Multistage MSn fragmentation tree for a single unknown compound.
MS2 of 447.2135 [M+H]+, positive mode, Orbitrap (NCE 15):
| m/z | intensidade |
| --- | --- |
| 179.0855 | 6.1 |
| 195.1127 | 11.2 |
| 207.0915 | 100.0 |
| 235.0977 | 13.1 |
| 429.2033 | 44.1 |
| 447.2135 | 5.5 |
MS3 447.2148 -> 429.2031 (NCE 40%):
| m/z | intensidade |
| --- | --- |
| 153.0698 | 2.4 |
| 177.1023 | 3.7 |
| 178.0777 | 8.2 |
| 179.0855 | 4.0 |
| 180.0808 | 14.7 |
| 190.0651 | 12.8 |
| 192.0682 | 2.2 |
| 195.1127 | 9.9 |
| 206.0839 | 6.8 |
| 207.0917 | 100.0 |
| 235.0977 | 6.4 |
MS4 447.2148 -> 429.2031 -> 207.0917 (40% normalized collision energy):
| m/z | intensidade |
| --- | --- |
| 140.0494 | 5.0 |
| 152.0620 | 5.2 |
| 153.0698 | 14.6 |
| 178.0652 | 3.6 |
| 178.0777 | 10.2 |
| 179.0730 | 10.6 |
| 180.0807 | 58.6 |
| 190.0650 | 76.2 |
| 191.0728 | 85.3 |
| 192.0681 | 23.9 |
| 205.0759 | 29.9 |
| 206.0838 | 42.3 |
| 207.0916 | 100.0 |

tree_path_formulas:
C24H27N6O3+ -(H2O)-> C24H25N6O2+ -(C10H14N4O2)-> C14H11N2+
Formula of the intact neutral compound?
C24H26N6O3
Class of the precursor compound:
Biphenyls and derivatives
What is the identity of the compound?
Olmesartan
Connectivity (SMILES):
CCCc1nc(C(C)(C)O)c(C(=O)O)n1Cc1ccc(-c2ccccc2-c2nn[nH]n2)cc1
